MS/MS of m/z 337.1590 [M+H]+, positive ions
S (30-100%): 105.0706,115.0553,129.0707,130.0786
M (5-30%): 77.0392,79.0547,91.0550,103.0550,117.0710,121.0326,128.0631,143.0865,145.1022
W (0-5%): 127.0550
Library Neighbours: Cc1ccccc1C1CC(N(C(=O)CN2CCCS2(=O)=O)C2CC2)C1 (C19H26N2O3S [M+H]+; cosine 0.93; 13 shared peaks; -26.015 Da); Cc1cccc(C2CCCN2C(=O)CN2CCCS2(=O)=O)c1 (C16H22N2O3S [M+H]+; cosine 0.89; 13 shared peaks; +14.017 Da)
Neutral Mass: 336.1508
Formula: C17H24N2O3S
Fragments: 130.0786 C10H10+; 129.0707 C10H9+; 117.0710 C9H9+; 115.0553 C9H7+; 105.0706 C8H9+
Rdbe: 7
Groups: sulfone; urea; benzene ring
Smiles: c1ccc(C)c(C(NC(=O)N2CCCS(=O)(=O)CC2)C2CC2)c1
Instrument: Bruker timsTOF Pro 2
Collision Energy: 60 eV
